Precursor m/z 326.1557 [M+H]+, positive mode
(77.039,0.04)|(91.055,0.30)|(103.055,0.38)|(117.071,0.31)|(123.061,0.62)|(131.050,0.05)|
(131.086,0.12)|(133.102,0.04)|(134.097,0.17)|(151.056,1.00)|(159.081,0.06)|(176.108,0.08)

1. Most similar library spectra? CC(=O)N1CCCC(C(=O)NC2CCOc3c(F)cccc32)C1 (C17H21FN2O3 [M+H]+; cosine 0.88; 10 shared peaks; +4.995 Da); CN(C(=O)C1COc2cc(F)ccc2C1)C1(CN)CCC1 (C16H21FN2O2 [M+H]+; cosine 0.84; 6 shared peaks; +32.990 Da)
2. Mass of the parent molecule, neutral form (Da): 325.1478
3. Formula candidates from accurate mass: C20H20FNO2 (+1.9 ppm), C15H20F5NO (+5.9 ppm), C10H24N5O5P (-9.5 ppm); 33 CHNOPSFCl formulas within 10 ppm
4. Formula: C20H20FNO2
5. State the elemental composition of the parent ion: C20H21FNO2+
6. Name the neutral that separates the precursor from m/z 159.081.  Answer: C9H10FNO
7. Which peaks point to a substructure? 91.055 = benzyl/tropylium; 77.039 = phenyl
8. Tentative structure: O=C(CC1CC1c1ccccc1)NC1CCOc2c(F)cccc21
9. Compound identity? N-[(4S)-8-fluoro-3,4-dihydro-2H-1-benzopyran-4-yl]-2-[(1S,2R)-2-phenylcyclopropyl]acetamide
10. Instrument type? Bruker timsTOF Pro 2
11. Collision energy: 40 eV
12. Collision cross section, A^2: 179.5
